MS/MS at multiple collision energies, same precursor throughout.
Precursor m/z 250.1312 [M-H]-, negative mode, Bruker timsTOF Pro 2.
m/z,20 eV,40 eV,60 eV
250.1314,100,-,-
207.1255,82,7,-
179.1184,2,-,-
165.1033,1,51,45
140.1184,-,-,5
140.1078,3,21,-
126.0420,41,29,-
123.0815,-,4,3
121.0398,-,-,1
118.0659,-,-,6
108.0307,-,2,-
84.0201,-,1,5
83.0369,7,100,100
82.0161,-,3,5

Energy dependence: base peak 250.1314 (C11H16N5O2-) at low CE -> 83.0369 (C2H3N4-) at high CE.
fragments: 207.1255 C10H15N4O-, 140.1078 C8H14NO-, 126.0420 C3H4N5O-, 83.0369 C2H3N4-
formula: C11H17N5O2
smiles: NC(=O)c1n[nH]nc1NC(=O)CCC1CCCC1
name: 4-(3-cyclopentylpropanamido)-1H-1,2,3-triazole-5-carboxamide
